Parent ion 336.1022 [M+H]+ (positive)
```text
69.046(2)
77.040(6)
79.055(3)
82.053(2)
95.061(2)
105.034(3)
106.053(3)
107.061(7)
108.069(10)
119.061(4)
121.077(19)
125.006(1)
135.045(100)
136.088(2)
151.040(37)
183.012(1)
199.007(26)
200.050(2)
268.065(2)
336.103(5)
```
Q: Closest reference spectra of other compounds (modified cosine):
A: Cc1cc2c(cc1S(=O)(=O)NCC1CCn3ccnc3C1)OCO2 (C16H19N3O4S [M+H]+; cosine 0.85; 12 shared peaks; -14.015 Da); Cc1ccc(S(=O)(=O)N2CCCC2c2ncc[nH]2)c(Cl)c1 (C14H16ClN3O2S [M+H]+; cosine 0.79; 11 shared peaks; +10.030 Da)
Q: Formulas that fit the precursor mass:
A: C15H15ClFN5O (0.0 ppm), C7H17Cl2F2N9 (-0.8 ppm), C15H17N3O4S (+2.8 ppm), C12H21ClF3NO2S (+4.7 ppm), C15H14FN3O5 (+9.5 ppm); 78 CHNOPSFCl formulas within 10 ppm
Q: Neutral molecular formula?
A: C15H17N3O4S
Q: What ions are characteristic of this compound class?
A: 77.040 = phenyl
Q: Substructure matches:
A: sulfonamide, benzene ring, pyrrolidine, imidazole
Q: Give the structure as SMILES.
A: Cc1cc2c(cc1S(=O)(=O)N1CCCC1c1ncc[nH]1)OCO2
Q: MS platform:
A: Bruker timsTOF Pro 2
Q: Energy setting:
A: 40 eV
Q: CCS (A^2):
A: 173.8
